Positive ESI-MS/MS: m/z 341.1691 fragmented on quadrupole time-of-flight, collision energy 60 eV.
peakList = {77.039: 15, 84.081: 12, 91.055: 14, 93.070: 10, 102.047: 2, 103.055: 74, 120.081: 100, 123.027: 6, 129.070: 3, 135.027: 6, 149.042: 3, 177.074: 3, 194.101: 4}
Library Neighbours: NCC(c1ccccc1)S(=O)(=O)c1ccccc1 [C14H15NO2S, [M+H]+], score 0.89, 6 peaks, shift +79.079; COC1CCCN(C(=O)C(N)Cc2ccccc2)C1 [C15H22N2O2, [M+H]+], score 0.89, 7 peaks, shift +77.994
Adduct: [M+H]+
Formula: C20H24N2OS
Precursor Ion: C20H25N2OS+
Diagnostic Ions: 120.081 = phenylalanine immonium, 91.055 = benzyl/tropylium, 77.039 = phenyl
Smiles: NC(Cc1ccccc1)C(=O)N1CCC(CSc2ccccc2)C1
Name: 2-amino-3-phenyl-1-{3-[(phenylsulfanyl)methyl]pyrrolidin-1-yl}propan-1-one
